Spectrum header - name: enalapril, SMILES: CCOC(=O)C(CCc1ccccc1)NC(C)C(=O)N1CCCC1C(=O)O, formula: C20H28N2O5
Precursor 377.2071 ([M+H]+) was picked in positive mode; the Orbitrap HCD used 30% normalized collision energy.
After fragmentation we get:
44.050,2.6 [C2H6N+] 116.071,2.3 [C5H10NO2+] 117.070,5.8 [C9H9+] 130.086,17.0 [C6H12NO2+] 134.097,8.2 [C9H12N+] 160.112,16.7 [C11H14N+] 234.149,100.0 [C14H20NO2+] 303.171,14.4 [C17H23N2O3+]
